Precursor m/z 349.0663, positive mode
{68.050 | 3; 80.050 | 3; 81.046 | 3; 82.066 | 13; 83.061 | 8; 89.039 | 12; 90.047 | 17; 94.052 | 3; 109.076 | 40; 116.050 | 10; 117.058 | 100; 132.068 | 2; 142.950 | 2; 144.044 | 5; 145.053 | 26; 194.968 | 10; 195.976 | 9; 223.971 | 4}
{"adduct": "[M+H]+", "formula": "C15H17BrN4O", "rdbe": "9", "smiles": "Cn1cc(CCNC(=O)c2cc(Br)cnc2C2CC2)cn1", "instrument": "Bruker timsTOF Pro 2", "collision_energy": "60 eV", "ccs": "173.5"}
